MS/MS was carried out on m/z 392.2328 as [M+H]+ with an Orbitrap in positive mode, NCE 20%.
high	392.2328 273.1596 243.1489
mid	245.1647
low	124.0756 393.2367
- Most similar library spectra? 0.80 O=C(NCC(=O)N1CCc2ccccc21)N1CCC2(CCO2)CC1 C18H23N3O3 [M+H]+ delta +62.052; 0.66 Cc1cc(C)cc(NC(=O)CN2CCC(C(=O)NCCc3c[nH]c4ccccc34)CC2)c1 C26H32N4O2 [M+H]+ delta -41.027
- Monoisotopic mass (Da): 391.2260
- Possible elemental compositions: C24H29N3O2 (-1.2 ppm), C17H26FN9O (+2.8 ppm), C11H28F3N9O3 (-3.1 ppm); 23 CHNOPSFCl formulas within 5 ppm
- Top-ranked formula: C24H29N3O2
- Fragmentation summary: 273.1596 C16H21N2O2+, 245.1647 C15H21N2O+, 243.1489 C15H19N2O+, 124.0756 C7H10NO+
- Structure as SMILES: Cc1cc(C)cc(NC(=O)CN2CCC(C(=O)N3CCc4ccccc43)CC2)c1
